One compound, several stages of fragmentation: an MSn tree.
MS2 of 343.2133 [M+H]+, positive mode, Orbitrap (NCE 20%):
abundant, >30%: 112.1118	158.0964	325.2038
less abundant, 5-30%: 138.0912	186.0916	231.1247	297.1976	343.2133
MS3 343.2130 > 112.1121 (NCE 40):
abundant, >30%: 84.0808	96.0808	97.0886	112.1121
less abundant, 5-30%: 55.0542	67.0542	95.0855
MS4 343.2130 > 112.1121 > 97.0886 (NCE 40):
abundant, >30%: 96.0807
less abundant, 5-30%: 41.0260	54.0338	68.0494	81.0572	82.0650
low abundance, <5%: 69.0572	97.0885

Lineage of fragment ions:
C19H27N4O2+ -(C12H13N3O2)-> C7H14N+ -(CH3)-> C6H11N+
1. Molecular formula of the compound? C19H26N4O2
2. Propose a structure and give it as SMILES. C1CCN(C(=O)Cc2nnn(-c3ccc(C)cc3)c2C)C1C(C)(C)O
